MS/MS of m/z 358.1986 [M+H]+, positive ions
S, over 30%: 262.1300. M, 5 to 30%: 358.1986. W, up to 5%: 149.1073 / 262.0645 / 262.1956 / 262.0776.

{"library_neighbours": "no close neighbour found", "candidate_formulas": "C17H23N7O2 (0.0 ppm), C16H33ClFNO2S (+2.4 ppm), C12H23F4N7O (+3.6 ppm), C22H28FNS (-3.7 ppm); 20 CHNOPSFCl formulas within 5 ppm", "formula": "C17H23N7O2", "precursor_ion": "C17H24N7O2+", "fragments": "262.1300 C12H16N5O2+", "smiles": "c1nc(N2CCCC2c2c(C)n[nH]c2C)c2ncn(C(CO)CO)c2n1", "instrument": "Orbitrap ID-X", "collision_energy": "20% (normalized)"}
